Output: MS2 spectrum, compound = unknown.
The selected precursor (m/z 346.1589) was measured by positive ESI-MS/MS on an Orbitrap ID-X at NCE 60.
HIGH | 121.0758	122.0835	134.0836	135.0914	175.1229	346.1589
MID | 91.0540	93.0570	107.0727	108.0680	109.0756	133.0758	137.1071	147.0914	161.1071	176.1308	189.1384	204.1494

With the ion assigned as [M+H]+, the free molecule has mass 346.1589 - 1.0073 = 345.1516.
Mass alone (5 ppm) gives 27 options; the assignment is C18H23N3O2S, error +1.5 ppm, RDBE 9.
MS2 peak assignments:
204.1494 C12H18N3+, loss of C6H6O2S
176.1308 C11H16N2+, loss of C7H8NO2S
175.1229 C11H15N2+, loss of C7H9NO2S
147.0914 C9H11N2+, loss of C9H13NO2S
135.0914 C8H11N2+, loss of C10H13NO2S
134.0836 C8H10N2+, loss of C10H14NO2S
122.0835 C7H10N2+, loss of C11H14NO2S
121.0758 C7H9N2+, loss of C11H15NO2S
109.0756 C6H9N2+, loss of C12H15NO2S
Pretty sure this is Cc1cc(N2CCC(CNS(=O)(=O)c3ccccc3)CC2)ccn1 - formula checks out as C18H23N3O2S.
